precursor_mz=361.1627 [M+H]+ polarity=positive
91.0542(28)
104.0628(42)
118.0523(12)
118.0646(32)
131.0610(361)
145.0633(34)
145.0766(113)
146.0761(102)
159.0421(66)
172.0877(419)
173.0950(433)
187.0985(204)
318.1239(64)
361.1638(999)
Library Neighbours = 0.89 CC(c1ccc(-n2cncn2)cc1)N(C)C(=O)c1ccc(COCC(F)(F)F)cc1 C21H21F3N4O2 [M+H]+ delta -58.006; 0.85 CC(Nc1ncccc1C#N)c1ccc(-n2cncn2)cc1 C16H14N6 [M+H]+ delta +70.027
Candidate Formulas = C19H19F3N4 (-2.1 ppm), C21H22F2O3 (+4.8 ppm), C15H24N2O8 (+6.0 ppm), C21H20N4O2 (-8.9 ppm), C14H19F3N6O2 (+9.1 ppm); 79 CHNOPSFCl formulas within 10 ppm
Formula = C19H19F3N4
Fragments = 187.0985 C10H11N4+, 173.0950 C10H11N3+, 172.0877 C10H10N3+
Diagnostic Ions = 91.0542 = benzyl/tropylium
Name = methyl({1-[4-(1H-1,2,4-triazol-1-yl)phenyl]ethyl}){[3-(trifluoromethyl)phenyl]methyl}amine
Smiles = c1cc(C(C)N(C)Cc2cccc(C(F)(F)F)c2)ccc1-n1cncn1
Instrument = Bruker timsTOF Pro 2
Collision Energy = stepped 20/40/60 eV
Ccs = 178.5
